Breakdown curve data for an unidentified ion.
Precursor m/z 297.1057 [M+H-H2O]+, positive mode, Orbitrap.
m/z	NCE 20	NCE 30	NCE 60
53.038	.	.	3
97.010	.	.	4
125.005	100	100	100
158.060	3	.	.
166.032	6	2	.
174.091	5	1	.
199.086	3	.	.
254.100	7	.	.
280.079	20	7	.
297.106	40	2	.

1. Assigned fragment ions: 280.079 C17H14NOS+, 125.005 C6H5OS+
2. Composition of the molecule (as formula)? C17H18N2O2S
3. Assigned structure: Cc1csc(C(=O)NCC(O)c2cn(C)c3ccccc23)c1
